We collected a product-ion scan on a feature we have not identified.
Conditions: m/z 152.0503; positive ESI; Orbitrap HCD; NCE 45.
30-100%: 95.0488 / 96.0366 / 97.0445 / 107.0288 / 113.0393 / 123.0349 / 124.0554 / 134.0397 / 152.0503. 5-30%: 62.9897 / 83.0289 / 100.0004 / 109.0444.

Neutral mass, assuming [M+H-H2O]+: 152.0503 + 17.0033 = 169.0536 Da.
Only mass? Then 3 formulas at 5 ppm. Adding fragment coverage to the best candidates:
C8H8FNO2 -1.9 ppm, 87%
C11H7NO +4.9 ppm, 0%
Result: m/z 96.0366 explained (C6H5F+, C8H8FNO2); not explained (C11H7NO).
Formula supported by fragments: C8H8FNO2, -1.9 ppm, RDBE 5.
Observed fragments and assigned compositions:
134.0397 C8H5FN+, loss of water (H2O)
124.0554 C7H7FN+, loss of carbon monoxide (CO)
113.0393 C6H6FO+, loss of C2HN
109.0444 C7H6F+, loss of CHNO; fluorobenzyl
107.0288 C7H4F+, loss of CH3NO
97.0445 C6H6F+, loss of C2HNO
96.0366 C6H5F+, loss of C2H2NO
95.0488 C6H7O+, loss of C2FN
Observed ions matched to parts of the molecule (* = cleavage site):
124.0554 *c1cc(F)ccc1NC
97.0445 *c1ccc(F)cc1*
96.0366 *c1ccc(F)cc1*
Thus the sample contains 5-fluoro-2-(methylamino)benzoic acid (C8H8FNO2), drawn as CNc1ccc(F)cc1C(=O)O.
